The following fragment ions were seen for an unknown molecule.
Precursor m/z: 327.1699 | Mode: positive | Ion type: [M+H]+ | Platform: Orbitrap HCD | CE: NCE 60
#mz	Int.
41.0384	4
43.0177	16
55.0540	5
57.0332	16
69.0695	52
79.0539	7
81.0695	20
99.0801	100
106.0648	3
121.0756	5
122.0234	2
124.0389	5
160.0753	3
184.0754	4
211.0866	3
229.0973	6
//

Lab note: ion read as [M+H]+, so M = 327.1699 - 1.0073 = 326.1626 Da.
We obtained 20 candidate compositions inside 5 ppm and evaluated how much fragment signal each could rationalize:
C19H22N2O3 -1.3 ppm, 100%
C14H23ClN6O +1.3 ppm, 95%
C12H19FN8O2 +3.4 ppm, 96%
C16H23FN2O4 -4.8 ppm, 98%
Top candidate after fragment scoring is C19H22N2O3 at -1.3 ppm with RDBE 10.
So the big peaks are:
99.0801 C6H11O+, loss of C13H12N2O2
81.0695 C6H9+, loss of C13H14N2O3
69.0695 C5H9+, loss of C14H14N2O3
57.0332 C3H5O+, loss of C16H18N2O2
43.0177 C2H3O+, loss of C17H20N2O2
Substructure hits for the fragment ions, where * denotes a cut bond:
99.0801 *CC1CCOCC1
The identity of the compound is CN(C(=O)c1ccc(OCC2CCOCC2)nc1)c1ccccc1, formula C19H22N2O3.
